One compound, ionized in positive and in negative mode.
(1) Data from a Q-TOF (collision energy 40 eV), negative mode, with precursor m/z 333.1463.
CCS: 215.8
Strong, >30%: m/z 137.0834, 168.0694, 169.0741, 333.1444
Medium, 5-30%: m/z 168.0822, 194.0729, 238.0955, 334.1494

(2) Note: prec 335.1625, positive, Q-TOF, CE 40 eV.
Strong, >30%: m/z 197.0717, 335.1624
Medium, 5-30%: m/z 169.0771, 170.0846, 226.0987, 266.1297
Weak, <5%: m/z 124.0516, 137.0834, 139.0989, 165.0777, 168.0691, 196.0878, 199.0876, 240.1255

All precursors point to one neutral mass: 334.1536 from 333.1463 as [M-H]-, 334.1552 from 335.1625 as [M+H]+.
FORMULA	C18H18N6O
FRAGMENTS	from the [M+H]+ precursor, 226.0987 C13H12N3O+, 197.0717 C12H9N2O+, 170.0846 C11H10N2+, 169.0771 C11H9N2+
SMILES	Cc1nc2n(n1)CCN(C(=O)c1ccc(Nc3ccncc3)cc1)C2
